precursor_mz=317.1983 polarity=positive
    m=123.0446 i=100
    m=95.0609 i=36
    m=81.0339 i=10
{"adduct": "[M+H]+", "candidate_formulas": "C17H24N4O2 (+3.5 ppm), C11H26F2N4O4 (-3.8 ppm), C16H28O6 (+7.7 ppm); 19 CHNOPSFCl formulas within 10 ppm", "formula": "C17H24N4O2", "precursor_ion": "C17H25N4O2+", "fragments": "123.0446 C7H7O2+, 95.0609 C5H7N2+, 81.0339 C5H5O+", "smiles": "Cc1cc(C(=O)NC2CCN(Cc3nccn3C)CC2)c(C)o1", "instrument": "Bruker timsTOF Pro 2", "collision_energy": "60 eV", "ccs": "178.0"}
